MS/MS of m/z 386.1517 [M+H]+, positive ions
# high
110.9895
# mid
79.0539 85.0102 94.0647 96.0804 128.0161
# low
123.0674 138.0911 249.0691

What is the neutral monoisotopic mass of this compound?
385.1460
Which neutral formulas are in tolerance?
C14H26Cl2FN5O2 (-0.9 ppm), C17H27ClF3NOS (-2.5 ppm), C20H23N3O3S (-4.1 ppm); 53 CHNOPSFCl formulas within 5 ppm
Anyone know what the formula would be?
C20H23N3O3S
What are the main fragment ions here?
128.0161 C5H6NOS+, 110.9895 C5H3OS+, 96.0804 C6H10N+, 94.0647 C6H8N+, 85.0102 C4H5S+, 79.0539 C6H7+
Which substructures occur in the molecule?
amide; methoxy; urea; benzene ring; piperidine; pyrrolidine; thiophene
Inferred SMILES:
COc1ccc(C)cc1NC(=O)N1CC2CC(NC(=O)c3cccs3)C1C2
Which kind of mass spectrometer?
Orbitrap ID-X
Collision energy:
NCE 60
